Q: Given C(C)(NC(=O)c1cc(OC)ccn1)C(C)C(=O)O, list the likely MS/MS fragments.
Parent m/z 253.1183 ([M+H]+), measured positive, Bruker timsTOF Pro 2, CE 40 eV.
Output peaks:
Intense (>30%): m/z 108.045
Moderate (5-30%): m/z 135.056; 136.040; 179.082
Faint (<5%): m/z 93.021
CCS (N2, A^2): 156.1
